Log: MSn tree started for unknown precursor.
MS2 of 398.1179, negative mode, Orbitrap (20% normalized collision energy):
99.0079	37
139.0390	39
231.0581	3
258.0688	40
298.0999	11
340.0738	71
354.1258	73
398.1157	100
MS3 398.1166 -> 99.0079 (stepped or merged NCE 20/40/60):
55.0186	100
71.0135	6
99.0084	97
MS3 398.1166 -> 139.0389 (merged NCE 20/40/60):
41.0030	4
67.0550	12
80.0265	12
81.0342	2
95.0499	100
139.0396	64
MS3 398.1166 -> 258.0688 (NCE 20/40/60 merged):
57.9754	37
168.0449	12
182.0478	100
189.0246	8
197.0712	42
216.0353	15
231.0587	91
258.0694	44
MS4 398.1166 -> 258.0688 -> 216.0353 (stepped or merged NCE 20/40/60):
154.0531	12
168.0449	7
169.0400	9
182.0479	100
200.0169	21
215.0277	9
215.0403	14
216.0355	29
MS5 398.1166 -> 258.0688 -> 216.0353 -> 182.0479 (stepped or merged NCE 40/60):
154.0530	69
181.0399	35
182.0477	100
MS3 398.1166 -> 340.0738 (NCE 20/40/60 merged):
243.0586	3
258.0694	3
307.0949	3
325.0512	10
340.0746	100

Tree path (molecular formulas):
C20H20N3O4S- -(C16H17N3OS)-> C4H3O3-
What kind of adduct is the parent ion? [M-H]-. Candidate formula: C20H21N3O4S. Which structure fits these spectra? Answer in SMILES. COc1ccc2[nH]c(C)c(-c3csc(NC(=O)C4CC(=O)OC4(C)C)n3)c2c1.
